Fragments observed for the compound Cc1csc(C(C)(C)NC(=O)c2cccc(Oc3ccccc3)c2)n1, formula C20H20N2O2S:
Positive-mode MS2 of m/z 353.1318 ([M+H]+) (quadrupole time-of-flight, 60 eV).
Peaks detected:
68.0496 3 C4H6N+
73.0106 20
100.0217 12 C4H6NS+
112.0218 10
115.0544 10
140.0534 100 C7H10NS+
141.0703 15 C11H9+
142.0503 5
CCS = 190.6
